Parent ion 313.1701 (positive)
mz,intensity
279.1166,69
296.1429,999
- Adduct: [M+H]+
- Based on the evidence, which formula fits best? C22H20N2
- Predicted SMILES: NC(c1cccc2ccccc12)C(N)c1cccc2ccccc12
- Which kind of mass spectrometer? Orbitrap ID-X
- Which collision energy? NCE 15%
